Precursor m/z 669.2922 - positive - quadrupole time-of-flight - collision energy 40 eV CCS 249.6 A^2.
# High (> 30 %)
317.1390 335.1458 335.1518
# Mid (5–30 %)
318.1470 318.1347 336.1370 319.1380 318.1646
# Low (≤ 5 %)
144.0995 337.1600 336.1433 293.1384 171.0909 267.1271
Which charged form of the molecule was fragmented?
[2M+H]+
Theoretical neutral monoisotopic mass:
334.1430
Assigned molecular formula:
C19H18N4O2
Main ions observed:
335.1518 C19H19N4O2+, 317.1390 C19H17N4O+, 293.1384 C17H17N4O+, 171.0909 C11H11N2+
What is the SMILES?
CC1CC(=O)Nc2ccccc2N1Cc1nc2ccccc2c(=O)[nH]1
